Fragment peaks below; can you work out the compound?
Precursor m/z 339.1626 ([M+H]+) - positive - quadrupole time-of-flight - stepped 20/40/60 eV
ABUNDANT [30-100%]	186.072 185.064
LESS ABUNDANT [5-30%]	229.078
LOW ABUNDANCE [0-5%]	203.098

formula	C19H19FN4O
rdbe	12
groups	urea; benzene ring; pyridine; aryl fluoride
smiles	O=C(NCCn1cccc1)NC(c1ccc(F)cc1)c1ccccn1
